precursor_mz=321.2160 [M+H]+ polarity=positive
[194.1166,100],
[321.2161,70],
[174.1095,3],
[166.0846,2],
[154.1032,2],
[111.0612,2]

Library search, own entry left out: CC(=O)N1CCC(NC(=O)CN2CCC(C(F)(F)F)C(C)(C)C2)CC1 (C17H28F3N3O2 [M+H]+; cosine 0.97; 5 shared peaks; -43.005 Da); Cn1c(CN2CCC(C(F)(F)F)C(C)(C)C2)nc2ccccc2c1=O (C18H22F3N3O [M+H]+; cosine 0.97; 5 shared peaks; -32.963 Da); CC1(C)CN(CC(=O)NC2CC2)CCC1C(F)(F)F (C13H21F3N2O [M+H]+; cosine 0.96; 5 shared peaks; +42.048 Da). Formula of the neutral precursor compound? C16H27F3N2O. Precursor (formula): C16H28F3N2O+. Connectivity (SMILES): CC1(C)CN(CC(=O)NC2CCCCC2)CCC1C(F)(F)F. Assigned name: N-cyclohexyl-2-[3,3-dimethyl-4-(trifluoromethyl)piperidin-1-yl]acetamide. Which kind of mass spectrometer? Bruker timsTOF Pro 2. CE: stepped 20/40/60 eV.
